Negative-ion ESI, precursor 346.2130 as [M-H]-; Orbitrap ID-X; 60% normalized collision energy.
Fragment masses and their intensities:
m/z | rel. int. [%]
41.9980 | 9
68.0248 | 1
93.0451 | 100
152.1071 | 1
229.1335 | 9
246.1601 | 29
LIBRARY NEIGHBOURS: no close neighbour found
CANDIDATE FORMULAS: C19H29N3O3 (-1.8 ppm), C19H32ClF2N (+3.3 ppm), C12H29N9OS (-3.7 ppm); 9 CHNOPSFCl formulas within 5 ppm
FORMULA: C19H29N3O3
RDBE: 7
GROUPS: amide; carbamate; pyridine
SMILES: CC(NC(=O)OC(C)(C)C)C1CCC(C(=O)Nc2ccncc2)CC1
